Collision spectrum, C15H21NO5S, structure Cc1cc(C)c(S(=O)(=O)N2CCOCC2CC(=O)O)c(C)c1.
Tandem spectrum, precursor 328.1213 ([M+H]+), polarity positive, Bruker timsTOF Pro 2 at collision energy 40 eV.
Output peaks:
strong (>30%): 119.086
medium (5-30%): 86.060 91.055
weak (<5%): 103.055 104.062 117.071
